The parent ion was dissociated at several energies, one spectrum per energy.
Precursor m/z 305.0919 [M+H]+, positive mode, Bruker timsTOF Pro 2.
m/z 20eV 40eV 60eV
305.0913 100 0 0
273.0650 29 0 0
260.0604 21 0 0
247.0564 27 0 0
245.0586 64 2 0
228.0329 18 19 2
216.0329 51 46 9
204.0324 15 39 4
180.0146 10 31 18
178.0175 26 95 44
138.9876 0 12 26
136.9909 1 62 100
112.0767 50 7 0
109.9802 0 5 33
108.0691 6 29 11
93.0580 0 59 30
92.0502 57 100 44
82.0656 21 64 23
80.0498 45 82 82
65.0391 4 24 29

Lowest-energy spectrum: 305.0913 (C13H14ClN6O+) on top. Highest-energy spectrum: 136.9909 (C6H2ClN2+) on top.
Q: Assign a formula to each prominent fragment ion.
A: 273.0650 C12H10ClN6+, 216.0329 C11H7ClN3+, 204.0324 C10H7ClN3+, 178.0175 C8H5ClN3+, 136.9909 C6H2ClN2+, 109.9802 C5HClN+, 108.0691 C6H8N2+, 82.0656 C5H8N+
Q: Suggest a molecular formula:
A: C13H13ClN6O
Q: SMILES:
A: COC1CN(c2ncc(C#N)cc2Cl)CC1c1c[nH]nn1
